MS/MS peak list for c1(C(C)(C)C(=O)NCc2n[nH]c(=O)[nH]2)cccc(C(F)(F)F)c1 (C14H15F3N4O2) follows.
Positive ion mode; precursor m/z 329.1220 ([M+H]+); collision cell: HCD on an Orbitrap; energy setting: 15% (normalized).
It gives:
98.035 4 C3H4N3O+
115.061 32 C3H7N4O+
167.067 19 C10H9F2+
187.073 100 C10H10F3+
233.096 3
241.108 8 C13H13N4O+
261.114 6 C13H14FN4O+
281.121 13 C13H15F2N4O+
309.116 79 C14H15F2N4O2+
311.112 4 C14H14F3N4O+
329.122 94 C14H16F3N4O2+
